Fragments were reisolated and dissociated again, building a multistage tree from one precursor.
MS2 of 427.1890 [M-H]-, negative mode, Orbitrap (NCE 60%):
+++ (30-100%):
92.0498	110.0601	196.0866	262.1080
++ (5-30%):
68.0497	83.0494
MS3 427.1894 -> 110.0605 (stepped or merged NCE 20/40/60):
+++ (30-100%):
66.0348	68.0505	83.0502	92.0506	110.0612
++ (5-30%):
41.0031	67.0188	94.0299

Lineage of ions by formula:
C24H23N6O2- -(C18H15N5O)-> C6H8NO-
Best-fit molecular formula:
C24H24N6O2
Which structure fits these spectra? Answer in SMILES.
c1cc(CNC(=O)CCc2nnc3c4cc(-c5ccc(C)c(C)c5)nn4ccn23)oc1C
